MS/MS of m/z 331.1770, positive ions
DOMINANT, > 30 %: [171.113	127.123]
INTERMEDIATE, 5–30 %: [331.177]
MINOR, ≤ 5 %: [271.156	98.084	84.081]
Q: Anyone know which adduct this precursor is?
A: [M+H]+
Q: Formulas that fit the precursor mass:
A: C17H22N4O3 (+1.6 ppm), C10H19FN10O2 (+6.3 ppm), C10H27FN6OS2 (+7.7 ppm), C11H27ClN4O5 (+8.3 ppm); 39 CHNOPSFCl formulas within 10 ppm
Q: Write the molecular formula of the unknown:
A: C17H22N4O3
Q: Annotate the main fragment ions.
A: 171.113 C8H15N2O2+; 127.123 C7H15N2+; 98.084 C5H10N2+
Q: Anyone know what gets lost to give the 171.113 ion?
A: C9H8N2O
Q: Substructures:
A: carboxylic acid; tertiary amine; benzene ring; piperazine
Q: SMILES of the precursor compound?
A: Cc1ccc(-c2noc(CN3CCN(CCC(=O)O)CC3)n2)cc1
Q: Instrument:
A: Bruker timsTOF Pro 2
Q: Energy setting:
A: 20 eV
Q: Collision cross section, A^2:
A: 187.0
